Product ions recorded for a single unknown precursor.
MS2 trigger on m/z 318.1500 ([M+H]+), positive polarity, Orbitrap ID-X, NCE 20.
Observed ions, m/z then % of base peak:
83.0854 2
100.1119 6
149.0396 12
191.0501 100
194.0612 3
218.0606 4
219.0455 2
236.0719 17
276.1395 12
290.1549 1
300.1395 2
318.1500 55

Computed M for [M+H]+: 318.1500 - 1.0073 = 317.1427
Elemental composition C18H20FNO3 (0.0 ppm, RDBE 9), picked from 20 formulas within 5 ppm.
Fragment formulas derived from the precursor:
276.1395 C16H19FNO2+, loss of C2H2O
236.0719 C12H11FNO3+, loss of C6H10
191.0501 C11H8FO2+, loss of C7H13NO
149.0396 C9H6FO+, loss of C9H15NO2
100.1119 C6H14N+, loss of C12H7FO3
With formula C18H20FNO3, the structure that explains the spectrum is CC(=O)C1=C(O)C(=O)N(C2CCCCC2)C1c1ccc(F)cc1.
